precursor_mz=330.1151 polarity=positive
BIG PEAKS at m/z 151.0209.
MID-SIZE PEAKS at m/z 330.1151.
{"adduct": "[M+H]+", "candidate_formulas": "C15H17F2NO5 (+1.0 ppm), C18H19NO3S (-2.3 ppm), C16H13F2N5O (-3.0 ppm); 28 CHNOPSFCl formulas within 5 ppm", "formula": "C18H19NO3S", "precursor_ion": "C18H20NO3S+", "smiles": "CCC1(C)Oc2ccc(NC(=O)c3ccccc3SC)cc2O1", "instrument": "Orbitrap ID-X", "collision_energy": "NCE 15"}
